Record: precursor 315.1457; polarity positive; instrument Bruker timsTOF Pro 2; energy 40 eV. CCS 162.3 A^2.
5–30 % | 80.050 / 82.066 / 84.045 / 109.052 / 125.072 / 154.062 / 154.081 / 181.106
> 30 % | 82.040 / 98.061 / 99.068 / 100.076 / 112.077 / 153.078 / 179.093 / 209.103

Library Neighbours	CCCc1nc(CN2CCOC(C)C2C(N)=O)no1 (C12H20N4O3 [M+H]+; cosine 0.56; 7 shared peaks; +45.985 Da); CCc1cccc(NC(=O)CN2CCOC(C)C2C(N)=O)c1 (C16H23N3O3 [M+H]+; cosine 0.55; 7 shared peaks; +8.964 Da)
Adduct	[M+H-H2O]+
Candidate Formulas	C16H20N4O4 (+1.6 ppm), C14H25FN4S2 (-4.5 ppm), C11H26FN2O6P (-6.8 ppm), C16H23ClF2N2O (+6.9 ppm); 48 CHNOPSFCl formulas within 10 ppm
Formula	C16H20N4O4
Fragments	209.103 C9H13N4O2+; 179.093 C8H11N4O+; 153.078 C6H9N4O+; 112.077 C6H10NO+; 109.052 C4H5N4+; 100.076 C5H10NO+; 98.061 C5H8NO+; 82.040 C3H4N3+
Groups	amide, alcohol, benzene ring, morpholine
Smiles	O=C(COc1ccc(CO)cc1)N1CCOC(Cn2ccnn2)C1
